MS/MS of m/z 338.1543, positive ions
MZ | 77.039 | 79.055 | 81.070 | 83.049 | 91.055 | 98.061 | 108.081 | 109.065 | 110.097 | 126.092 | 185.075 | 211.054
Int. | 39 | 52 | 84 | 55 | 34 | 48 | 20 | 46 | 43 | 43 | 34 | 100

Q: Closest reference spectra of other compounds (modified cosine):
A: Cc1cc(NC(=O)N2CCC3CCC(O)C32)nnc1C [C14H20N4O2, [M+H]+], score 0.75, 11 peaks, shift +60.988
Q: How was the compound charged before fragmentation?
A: [M+H]+
Q: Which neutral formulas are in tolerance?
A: C10H22F3N3O6 (+2.8 ppm), C16H23N3O3S (+3.0 ppm), C18H21F2NO3 (-5.7 ppm), C10H24N7O2PS (+6.1 ppm), C10H23ClF3N5O2 (-6.6 ppm); 46 CHNOPSFCl formulas within 10 ppm
Q: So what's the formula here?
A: C16H23N3O3S
Q: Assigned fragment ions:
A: 211.054 C9H11N2O2S+, 98.061 C5H8NO+, 83.049 C5H7O+, 81.070 C6H9+, 79.055 C6H7+
Q: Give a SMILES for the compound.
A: O=C(Nc1ncc(C2CCOCC2)s1)N1CCCC12CCOC2
Q: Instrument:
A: Bruker timsTOF Pro 2
Q: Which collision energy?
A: 60 eV
Q: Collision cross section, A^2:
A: 181.2
